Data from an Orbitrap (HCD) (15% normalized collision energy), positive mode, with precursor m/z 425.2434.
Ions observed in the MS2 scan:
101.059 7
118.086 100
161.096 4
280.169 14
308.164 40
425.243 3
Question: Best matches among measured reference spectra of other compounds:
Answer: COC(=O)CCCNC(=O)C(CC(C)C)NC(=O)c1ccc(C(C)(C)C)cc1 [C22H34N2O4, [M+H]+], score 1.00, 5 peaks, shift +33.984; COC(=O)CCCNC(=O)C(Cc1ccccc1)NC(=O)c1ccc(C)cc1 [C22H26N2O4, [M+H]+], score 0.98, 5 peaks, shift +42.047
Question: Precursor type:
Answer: [M+H]+
Question: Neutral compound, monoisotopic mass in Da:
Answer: 424.2362
Question: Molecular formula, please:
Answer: C25H32N2O4
Question: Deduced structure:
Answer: CC(C)(C)c1ccc(C(=O)NC(Cc2ccccc2)C(=O)NCCCC(=O)OC)cc1
